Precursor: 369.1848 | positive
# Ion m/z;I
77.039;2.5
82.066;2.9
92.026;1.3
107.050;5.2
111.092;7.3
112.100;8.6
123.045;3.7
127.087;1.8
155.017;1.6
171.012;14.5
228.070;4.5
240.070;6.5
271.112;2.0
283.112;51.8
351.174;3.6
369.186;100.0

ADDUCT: [M+H]+
FORMULA: C18H28N2O4S
FRAGMENTS: 283.112 C13H19N2O3S+; 171.012 C7H7O3S+; 112.100 C6H12N2+
SMILES: COc1ccc(S(=O)(=O)N2CCCN(CCC3(O)CCC3)CC2)cc1
INSTRUMENT: Bruker timsTOF Pro 2
COLLISION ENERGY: 20/40/60 eV combined
CCS: 186.2
